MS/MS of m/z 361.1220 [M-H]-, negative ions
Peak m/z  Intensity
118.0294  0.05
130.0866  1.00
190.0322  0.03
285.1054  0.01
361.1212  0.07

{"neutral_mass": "362.1300", "formula": "C18H22N2O4S", "smiles": "COc1ccccc1-c1nc(CC(=O)NC(CC(C)C)C(=O)O)cs1", "instrument": "Orbitrap ID-X, MSn scans merged into one pseudo-MS2", "collision_energy": "stepped or merged NCE 20/30/40/60"}
